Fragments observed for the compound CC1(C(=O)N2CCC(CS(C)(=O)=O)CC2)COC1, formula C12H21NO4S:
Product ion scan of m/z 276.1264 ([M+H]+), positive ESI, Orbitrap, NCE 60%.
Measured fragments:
strong (>30%): 55.054 57.033 79.054 81.070 82.065 96.081 98.096 166.123
